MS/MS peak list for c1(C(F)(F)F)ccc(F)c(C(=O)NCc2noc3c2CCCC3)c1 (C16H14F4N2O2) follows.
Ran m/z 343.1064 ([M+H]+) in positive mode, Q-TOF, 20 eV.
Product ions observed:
136.0764(0.132), 191.0122(1.000), 220.0386(0.273) "C9H6F4NO+", 231.0546(0.026), 297.1017(0.027) "C15H13F4N2+", 325.0966(0.102) "C16H13F4N2O+", 343.1073(0.796) "C16H15F4N2O2+"
Ion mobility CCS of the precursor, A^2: 176.5
